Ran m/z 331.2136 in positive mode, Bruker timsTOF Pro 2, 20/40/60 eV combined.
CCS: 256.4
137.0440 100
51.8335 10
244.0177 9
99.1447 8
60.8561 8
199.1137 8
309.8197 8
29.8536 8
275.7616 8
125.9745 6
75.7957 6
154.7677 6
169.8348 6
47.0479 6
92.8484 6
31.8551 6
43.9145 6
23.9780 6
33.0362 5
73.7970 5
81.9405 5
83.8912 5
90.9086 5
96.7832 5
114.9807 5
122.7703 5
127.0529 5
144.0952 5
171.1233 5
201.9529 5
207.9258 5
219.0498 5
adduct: [M+H]+
neutral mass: 330.2056
formula: C18H26N4O2
smiles: Cc1ccc(N2CCCC(N3CCCN(C(N)=O)CC3)C2=O)cc1
